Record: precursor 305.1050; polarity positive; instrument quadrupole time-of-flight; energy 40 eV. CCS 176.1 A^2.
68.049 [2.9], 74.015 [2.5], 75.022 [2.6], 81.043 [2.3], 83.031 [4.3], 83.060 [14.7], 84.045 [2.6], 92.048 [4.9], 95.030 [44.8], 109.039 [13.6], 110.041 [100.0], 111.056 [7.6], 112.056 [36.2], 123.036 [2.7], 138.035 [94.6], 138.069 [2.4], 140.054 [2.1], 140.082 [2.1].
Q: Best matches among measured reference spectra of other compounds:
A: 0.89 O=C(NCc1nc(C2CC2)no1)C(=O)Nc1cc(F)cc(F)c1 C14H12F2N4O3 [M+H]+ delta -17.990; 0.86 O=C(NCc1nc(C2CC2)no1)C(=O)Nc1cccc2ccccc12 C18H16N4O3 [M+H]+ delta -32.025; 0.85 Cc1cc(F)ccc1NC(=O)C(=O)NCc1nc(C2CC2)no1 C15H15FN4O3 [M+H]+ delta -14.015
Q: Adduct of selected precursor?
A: [M+H]+
Q: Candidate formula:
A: C14H13FN4O3
Q: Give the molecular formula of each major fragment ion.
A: 138.035 C7H5FNO+, 112.056 C6H7FN+, 110.041 C6H5FN+, 109.039 C5H5N2O+, 95.030 C6H4F+, 92.048 C6H6N+, 83.060 C4H7N2+
Q: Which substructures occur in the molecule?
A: amide, benzene ring, aryl fluoride
Q: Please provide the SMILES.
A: O=C(NCc1nc(C2CC2)no1)C(=O)Nc1cccc(F)c1
